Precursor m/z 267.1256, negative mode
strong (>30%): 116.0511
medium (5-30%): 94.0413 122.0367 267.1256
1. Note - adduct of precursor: [M-H]-
2. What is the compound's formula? C15H16N4O
3. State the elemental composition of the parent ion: C15H15N4O-
4. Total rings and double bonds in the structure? 10
5. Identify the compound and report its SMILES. O=C(CCc1nnc[nH]1)N1C2CCC1c1ccccc12
6. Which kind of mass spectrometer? Bruker timsTOF Pro 2
7. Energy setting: 20/40/60 eV combined
8. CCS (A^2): 164.9
